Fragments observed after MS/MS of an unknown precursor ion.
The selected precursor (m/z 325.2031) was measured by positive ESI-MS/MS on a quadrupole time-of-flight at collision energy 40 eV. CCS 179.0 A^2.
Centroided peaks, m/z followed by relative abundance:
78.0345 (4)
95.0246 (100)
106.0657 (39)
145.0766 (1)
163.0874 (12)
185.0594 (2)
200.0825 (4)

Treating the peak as [M+H]+ leaves a neutral of 325.2031 - 1.0073 = 324.1958 Da.
Mass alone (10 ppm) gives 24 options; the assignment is C19H24N4O, error +2.5 ppm, RDBE 10.
With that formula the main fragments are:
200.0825 C11H10N3O+, loss of C8H15N
163.0874 C9H11N2O+, loss of C10H14N2
106.0657 C7H8N+, loss of C12H17N3O
95.0246 C4H3N2O+, loss of C15H22N2
78.0345 C5H4N+, loss of C14H21N3O
Proposed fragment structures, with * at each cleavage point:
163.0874 *C(=O)c1ccnn1C1CCCC1
106.0657 *C(C)c1ccccn1
95.0246 *C(=O)c1ccnn1*
78.0345 *c1ccccn1
The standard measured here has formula C19H24N4O and structure CC(c1ccccn1)N(C(=O)c1ccnn1C1CCCC1)C1CC1.
